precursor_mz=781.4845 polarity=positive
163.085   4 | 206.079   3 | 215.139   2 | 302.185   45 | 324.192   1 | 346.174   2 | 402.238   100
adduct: [2M+Na]+
formula: C20H33N3O4
fragments: 302.185 C15H25N3NaO2+, 206.079 C9H13NNaO3+, 163.085 C7H12N2NaO+
groups: amide, carbamate
smiles: C1CC(C)CCC1(NC(=O)OC(C)(C)C)C(=O)N(C)Cc1c(C)noc1C
instrument: Bruker timsTOF Pro 2
collision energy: 40 eV
ccs: 272.4
